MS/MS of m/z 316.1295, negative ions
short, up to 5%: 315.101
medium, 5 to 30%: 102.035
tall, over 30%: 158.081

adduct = [M-H]-
candidate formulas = C9H16FN9O3 (+2.4 ppm), C16H19N3O4 (-2.5 ppm), C16H22ClF2NO (+3.1 ppm), C10H21F2N3O6 (-9.7 ppm); 39 CHNOPSFCl formulas within 10 ppm
formula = C16H19N3O4
smiles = C(C(=O)N(CC(=O)O)C1CCOCC1)c1cnn2ccccc12
instrument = Bruker timsTOF Pro 2
collision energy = 60 eV
ccs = 179.2
